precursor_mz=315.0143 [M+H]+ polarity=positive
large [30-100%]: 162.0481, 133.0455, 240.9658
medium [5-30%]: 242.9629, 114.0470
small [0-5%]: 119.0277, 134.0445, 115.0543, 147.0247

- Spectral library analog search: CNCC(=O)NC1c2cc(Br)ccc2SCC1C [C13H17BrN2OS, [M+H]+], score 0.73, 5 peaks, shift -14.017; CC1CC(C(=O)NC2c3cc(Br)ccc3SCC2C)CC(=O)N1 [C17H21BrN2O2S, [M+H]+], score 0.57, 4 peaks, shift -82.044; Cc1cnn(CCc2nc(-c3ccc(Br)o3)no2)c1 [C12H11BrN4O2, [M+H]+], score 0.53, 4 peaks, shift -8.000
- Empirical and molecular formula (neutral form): C12H12BrFN2O2
- Annotated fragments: 240.9658 C10H7BrFO+; 162.0481 C10H7FO+; 133.0455 C9H6F+
- Assign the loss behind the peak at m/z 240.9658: C2H6N2O
- Resolved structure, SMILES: CN1C(=O)NC2CC1(C)Oc1c(F)cc(Br)cc12
- Instrument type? Bruker timsTOF Pro 2
- Collision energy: 60 eV
- Collision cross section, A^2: 159.7
